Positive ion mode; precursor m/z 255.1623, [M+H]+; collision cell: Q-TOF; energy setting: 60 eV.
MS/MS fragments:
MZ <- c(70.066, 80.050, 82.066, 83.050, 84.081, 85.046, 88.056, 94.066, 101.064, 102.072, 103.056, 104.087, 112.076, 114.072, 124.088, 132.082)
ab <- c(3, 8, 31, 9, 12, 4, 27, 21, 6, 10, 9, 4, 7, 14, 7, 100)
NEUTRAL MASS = 254.1543
PRECURSOR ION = C12H20FN4O+
FRAGMENTS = 132.082 C6H11FNO+; 114.072 C6H9FN+; 88.056 C4H7FN+; 84.081 C5H10N+; 82.066 C5H8N+
FORMULA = C12H19FN4O
RDBE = 5
GROUPS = alcohol, tertiary amine, pyrrolidine
SMILES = Cc1nnc(CN2CC(F)CC2CO)n1C1CC1
NAME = [(2S,4S)-1-[(4-cyclopropyl-5-methyl-4H-1,2,4-triazol-3-yl)methyl]-4-fluoropyrrolidin-2-yl]methanol
